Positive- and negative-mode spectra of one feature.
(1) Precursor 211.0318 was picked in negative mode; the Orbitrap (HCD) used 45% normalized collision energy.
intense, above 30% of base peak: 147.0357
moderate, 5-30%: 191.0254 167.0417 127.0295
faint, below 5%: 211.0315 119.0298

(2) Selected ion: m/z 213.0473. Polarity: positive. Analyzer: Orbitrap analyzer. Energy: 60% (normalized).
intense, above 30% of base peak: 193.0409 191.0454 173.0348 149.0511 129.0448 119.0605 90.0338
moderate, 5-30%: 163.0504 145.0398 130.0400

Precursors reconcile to 212.0391 from 211.0318 as [M-H]-, 212.0400 from 213.0473 as [M+H]+.
Formula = C9H6F2N2O2
Fragments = from the [M-H]- precursor, 191.0254 C9H4FN2O2-; 167.0417 C8H5F2N2-; 147.0357 C8H4FN2-; 127.0295 C8H3N2-
Smiles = c1(C(F)F)nc2ccc(C(=O)O)cc2[nH]1
